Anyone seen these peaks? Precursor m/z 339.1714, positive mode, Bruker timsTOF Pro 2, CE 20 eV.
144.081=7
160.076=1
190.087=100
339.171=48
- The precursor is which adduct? [M+H]+
- Formula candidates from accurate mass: C14H28Cl2N4O (+0.3 ppm), C20H22N2O3 (+3.2 ppm), C25H22O (-8.7 ppm); 44 CHNOPSFCl formulas within 10 ppm
- Assigned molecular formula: C20H22N2O3
- Any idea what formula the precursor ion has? C20H23N2O3+
- SMILES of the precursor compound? O=C(c1ccccc1N1CCOCC1)N1CCOc2ccccc2C1
